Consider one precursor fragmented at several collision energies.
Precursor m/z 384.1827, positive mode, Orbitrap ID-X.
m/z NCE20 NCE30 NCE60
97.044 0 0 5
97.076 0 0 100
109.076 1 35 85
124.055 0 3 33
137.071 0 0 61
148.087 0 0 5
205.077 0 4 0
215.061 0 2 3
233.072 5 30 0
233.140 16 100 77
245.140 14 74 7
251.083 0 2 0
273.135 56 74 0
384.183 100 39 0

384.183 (C20H23FN5O2+) is most intense at low collision energy but is overtaken by 97.076 (C5H9N2+) at high collision energy.
State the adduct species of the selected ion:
[M+H]+
Fragment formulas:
273.135 C14H17N4O2+, 245.140 C13H17N4O+, 233.140 C12H17N4O+, 137.071 C7H9N2O+, 124.055 C7H7FN+, 109.076 C6H9N2+, 97.076 C5H9N2+
Elemental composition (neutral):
C20H22FN5O2
Structure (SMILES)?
CCCc1cc(=O)n(CC(=O)Nc2cccc(F)c2)c(-n2nc(C)cc2C)n1
